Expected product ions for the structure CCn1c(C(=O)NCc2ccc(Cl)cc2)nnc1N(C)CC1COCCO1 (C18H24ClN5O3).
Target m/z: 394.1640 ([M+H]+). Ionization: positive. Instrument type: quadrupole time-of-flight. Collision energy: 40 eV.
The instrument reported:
MAJOR (> 30 %)	125.016
MODERATE (5–30 %)	394.165 / 278.081 / 366.133 / 225.099
MINOR (≤ 5 %)	323.128 / 137.047 / 306.113
Ion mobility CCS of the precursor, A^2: 201.8
